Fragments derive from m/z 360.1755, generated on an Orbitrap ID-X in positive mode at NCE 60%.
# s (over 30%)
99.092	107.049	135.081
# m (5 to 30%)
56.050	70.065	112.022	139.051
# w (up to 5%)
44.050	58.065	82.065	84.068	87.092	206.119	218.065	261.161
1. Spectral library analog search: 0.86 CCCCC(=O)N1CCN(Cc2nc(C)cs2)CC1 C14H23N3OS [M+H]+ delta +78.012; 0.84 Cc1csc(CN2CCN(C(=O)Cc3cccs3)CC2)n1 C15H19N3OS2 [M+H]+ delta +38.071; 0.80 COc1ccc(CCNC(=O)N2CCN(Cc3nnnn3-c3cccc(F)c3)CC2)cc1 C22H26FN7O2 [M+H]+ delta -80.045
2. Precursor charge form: [M+H]+
3. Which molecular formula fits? C19H25N3O2S
4. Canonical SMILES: CCOc1ccc(CC(=O)N2CCN(Cc3nc(C)cs3)CC2)cc1
